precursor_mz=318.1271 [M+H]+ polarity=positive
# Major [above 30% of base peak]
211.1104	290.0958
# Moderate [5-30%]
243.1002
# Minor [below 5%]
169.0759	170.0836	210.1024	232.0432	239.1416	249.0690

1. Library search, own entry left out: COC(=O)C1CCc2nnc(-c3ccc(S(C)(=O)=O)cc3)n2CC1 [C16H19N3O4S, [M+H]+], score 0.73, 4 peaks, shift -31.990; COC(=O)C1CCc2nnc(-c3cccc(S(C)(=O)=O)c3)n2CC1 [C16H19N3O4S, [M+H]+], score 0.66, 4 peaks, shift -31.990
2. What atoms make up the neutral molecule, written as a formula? C16H19N3O2S
3. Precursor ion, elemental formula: C16H20N3O2S+
4. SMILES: Cc1nc(Nc2ccc(S(C)(=O)=O)cc2)cc(C2CCC2)n1
5. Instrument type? Orbitrap ID-X
6. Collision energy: 60% (normalized)
